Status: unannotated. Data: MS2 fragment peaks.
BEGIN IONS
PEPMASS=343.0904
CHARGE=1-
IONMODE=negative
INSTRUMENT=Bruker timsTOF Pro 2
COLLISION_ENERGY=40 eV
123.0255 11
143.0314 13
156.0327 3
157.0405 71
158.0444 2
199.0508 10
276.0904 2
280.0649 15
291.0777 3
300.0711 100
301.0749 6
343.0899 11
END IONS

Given [M-H]-, one obtains M = 343.0904 + 1.0073 = 344.0977 Da.
Formula: C18H14F2N2O3, +1.2 ppm, RDBE 12 (one of 92 candidates at 10 ppm).
Here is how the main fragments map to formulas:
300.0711 C16H10F2N2O2-, loss of C2H3O
280.0649 C16H9FN2O2-, loss of C2H4FO
199.0508 C11H7N2O2-, loss of C7H6F2O
157.0405 C9H5N2O-, loss of C9H8F2O2
143.0314 C7H5F2O-, loss of C11H8N2O2
123.0255 C7H4FO-, loss of C11H9FN2O2
Annotated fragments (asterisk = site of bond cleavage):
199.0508 *C(=O)Nc1ccc(-c2cnc(C)o2)cc1
157.0405 *Nc1ccc(-c2cnc(*)o2)cc1
143.0314 *c1ccc(OC(F)F)cc1
Result: 4-(difluoromethoxy)-N-[4-(2-methyl-1,3-oxazol-5-yl)phenyl]benzamide | C18H14F2N2O3 | Cc1ncc(-c2ccc(NC(=O)c3ccc(OC(F)F)cc3)cc2)o1
